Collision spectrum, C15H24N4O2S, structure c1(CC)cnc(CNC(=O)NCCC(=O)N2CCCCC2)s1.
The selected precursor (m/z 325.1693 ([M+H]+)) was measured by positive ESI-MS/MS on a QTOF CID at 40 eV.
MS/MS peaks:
# moderate, 5 to 30%
99.026; 112.076 [C6H10NO+]; 157.134 [C8H17N2O+]; 169.044 [C7H9N2OS+]; 183.113 [C9H15N2O2+]
# intense, over 30%
86.096 [C5H12N+]; 126.038 [C6H8NS+]; 140.108 [C8H14NO+]
